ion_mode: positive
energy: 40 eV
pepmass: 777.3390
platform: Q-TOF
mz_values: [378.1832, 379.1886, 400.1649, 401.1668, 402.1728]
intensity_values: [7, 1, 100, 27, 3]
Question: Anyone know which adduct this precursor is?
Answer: [2M+Na]+
Question: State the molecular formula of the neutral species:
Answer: C19H24FN3O4
Question: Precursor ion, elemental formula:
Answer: C38H48F2N6NaO8+
